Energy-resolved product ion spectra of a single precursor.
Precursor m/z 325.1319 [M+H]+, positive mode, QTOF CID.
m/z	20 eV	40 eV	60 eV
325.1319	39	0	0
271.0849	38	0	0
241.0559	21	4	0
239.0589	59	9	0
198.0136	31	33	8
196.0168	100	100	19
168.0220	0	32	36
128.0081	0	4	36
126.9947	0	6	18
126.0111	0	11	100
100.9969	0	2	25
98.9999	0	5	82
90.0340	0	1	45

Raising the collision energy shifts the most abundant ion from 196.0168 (C9H7ClNO2+) to 126.0111 (C6H5ClN+).
Q: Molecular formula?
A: C16H21ClN2O3
Q: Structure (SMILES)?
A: O=C(c1cc(NC(C)=O)ccc1Cl)N(CCOC)CC1CC1
